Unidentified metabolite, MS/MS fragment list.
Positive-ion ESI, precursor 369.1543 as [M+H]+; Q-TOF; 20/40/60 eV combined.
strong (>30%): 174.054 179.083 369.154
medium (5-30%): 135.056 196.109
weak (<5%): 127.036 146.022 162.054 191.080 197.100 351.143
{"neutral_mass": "368.1460", "formula": "C17H19F3N4O2", "rdbe": "9", "groups": "amide, pyridine, pyrazole, trifluoromethyl", "smiles": "CC1Cc2c(C(=O)NCCc3ccc(C(F)(F)F)cn3)n[nH]c2C(C)O1"}
